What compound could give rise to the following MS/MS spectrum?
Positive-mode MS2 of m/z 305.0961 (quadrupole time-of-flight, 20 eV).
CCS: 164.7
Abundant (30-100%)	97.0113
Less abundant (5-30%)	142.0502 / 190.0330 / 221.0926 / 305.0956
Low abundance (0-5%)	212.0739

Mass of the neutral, [M+H]+ basis: 305.0961 - 1.0073 = 304.0888 Da
Mass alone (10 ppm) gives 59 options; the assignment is C15H16N2O3S, error +2.2 ppm, RDBE 9.
MS2 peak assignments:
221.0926 C11H13N2O3+, loss of C4H4S
190.0330 C10H8NOS+, loss of C5H9NO2
142.0502 C6H8NO3+, loss of C9H9NS
97.0113 C5H5S+, loss of C10H12N2O3
Our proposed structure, O=C(O)C1CCN(C(=O)c2cccn2Cc2cccs2)C1, matches the formula C15H16N2O3S.
